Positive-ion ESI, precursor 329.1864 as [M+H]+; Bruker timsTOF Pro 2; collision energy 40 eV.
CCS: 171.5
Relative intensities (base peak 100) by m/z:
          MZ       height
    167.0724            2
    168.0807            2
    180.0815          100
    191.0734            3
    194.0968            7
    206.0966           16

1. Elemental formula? C19H24N2O3
2. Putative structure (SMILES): CC(O)(CO)CNCC(O)Cn1c2ccccc2c2ccccc21
